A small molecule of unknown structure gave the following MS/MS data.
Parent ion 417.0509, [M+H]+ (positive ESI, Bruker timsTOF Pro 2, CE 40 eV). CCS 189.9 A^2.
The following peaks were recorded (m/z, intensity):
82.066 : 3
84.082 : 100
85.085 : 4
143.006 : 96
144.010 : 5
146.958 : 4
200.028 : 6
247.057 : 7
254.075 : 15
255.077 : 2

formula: C17H18ClFN2O3S2
smiles: O=C(Cc1c(F)cccc1Cl)N1CCC(NS(=O)(=O)c2cccs2)CC1
